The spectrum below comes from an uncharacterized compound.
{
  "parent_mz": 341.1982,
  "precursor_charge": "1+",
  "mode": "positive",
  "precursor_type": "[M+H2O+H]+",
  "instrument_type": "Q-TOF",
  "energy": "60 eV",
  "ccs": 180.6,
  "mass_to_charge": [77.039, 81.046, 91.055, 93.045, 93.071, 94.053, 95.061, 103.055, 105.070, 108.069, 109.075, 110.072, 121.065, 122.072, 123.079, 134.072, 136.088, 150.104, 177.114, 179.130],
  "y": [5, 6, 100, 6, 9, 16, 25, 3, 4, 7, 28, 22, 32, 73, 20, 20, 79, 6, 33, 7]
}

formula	C19H22N4O
smiles	CN(CC1OCCN(C)C1c1ccccc1)c1ncccc1C#N
name	2-[methyl({[(2S,3S)-4-methyl-3-phenylmorpholin-2-yl]methyl})amino]pyridine-3-carbonitrile
